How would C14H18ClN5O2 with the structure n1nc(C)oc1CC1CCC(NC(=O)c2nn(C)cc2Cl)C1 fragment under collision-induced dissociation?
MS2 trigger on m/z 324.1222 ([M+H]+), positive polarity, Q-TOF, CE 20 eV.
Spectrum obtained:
99.0558|2
143.0016|14
160.0279|7
165.1033|100
199.0388|7
306.1115|4
324.1229|94
